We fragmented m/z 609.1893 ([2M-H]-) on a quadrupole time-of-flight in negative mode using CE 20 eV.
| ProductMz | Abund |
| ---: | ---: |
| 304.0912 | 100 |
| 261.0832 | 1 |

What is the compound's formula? C12H14F3N3O3
Major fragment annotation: 304.0912 C12H13F3N3O3-
